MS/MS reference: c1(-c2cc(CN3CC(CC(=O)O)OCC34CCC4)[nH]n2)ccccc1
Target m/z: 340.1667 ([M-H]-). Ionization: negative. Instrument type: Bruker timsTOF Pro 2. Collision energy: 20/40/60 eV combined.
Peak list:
{184.098, 100} C9H14NO3-; {340.165, 59} C19H22N3O3-; {296.177, 40} C18H22N3O-; {156.069, 30}; {157.077, 14} C10H9N2-; {112.075, 10} C6H10NO-; {140.108, 4} C8H14NO-; {143.062, 4} C9H7N2-; {266.169, 3}; {210.102, 2} C13H12N3-
Ion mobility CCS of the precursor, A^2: 209.4
